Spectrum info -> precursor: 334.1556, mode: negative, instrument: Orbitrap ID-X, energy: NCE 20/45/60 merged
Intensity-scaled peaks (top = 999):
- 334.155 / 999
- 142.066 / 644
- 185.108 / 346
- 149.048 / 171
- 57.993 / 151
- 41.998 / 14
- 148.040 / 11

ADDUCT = [M-H]-
FORMULA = C20H21N3O2
GROUPS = amide; tertiary amine; benzene ring; indole
SMILES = CN1CCc2c(c3ccccc3n2Cc2ccc(C(=O)NO)cc2)C1
NAME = Tubastatin A
